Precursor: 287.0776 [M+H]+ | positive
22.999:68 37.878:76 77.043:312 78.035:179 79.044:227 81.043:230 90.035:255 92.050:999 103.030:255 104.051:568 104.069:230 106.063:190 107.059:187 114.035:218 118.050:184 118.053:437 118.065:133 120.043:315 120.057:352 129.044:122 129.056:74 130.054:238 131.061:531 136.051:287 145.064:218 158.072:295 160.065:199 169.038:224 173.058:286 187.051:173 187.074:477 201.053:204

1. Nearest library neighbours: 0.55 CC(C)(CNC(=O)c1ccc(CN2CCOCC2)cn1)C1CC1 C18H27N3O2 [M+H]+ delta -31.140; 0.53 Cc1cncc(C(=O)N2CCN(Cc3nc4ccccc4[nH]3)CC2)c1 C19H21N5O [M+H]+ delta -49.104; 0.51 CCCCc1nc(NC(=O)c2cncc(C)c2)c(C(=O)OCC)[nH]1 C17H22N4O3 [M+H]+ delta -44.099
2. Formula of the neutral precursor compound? C13H10N4O4
3. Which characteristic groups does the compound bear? furan; pyrimidine
4. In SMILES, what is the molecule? Cn1c(=O)[nH]c(=O)c2nc(C=Cc3ccco3)c(O)nc21
5. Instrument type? Bruker timsTOF Pro 2
6. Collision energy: 60 eV
7. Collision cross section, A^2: 231.0
